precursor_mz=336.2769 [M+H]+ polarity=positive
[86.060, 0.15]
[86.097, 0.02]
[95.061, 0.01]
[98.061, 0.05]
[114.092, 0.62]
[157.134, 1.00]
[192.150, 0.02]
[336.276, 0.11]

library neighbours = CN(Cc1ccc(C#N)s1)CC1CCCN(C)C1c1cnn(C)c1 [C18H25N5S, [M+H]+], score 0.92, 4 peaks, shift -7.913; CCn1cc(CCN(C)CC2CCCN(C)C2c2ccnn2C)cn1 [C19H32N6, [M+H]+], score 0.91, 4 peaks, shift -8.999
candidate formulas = C15H34FN5O2 (-0.1 ppm), C16H38N3O2P (-1.6 ppm), C17H38ClN3O (-2.1 ppm), C18H33N5O (+3.3 ppm), C17H37NO5 (+7.3 ppm); 6 CHNOPSFCl formulas within 10 ppm
formula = C18H33N5O
precursor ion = C18H34N5O+
fragments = 157.134 C8H17N2O+, 114.092 C6H12NO+, 86.060 C4H8NO+
smiles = CCN(C)C(=O)CCN(C)CC1CCCN(C)C1c1cncn1C
instrument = Bruker timsTOF Pro 2
collision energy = 20/40/60 eV combined
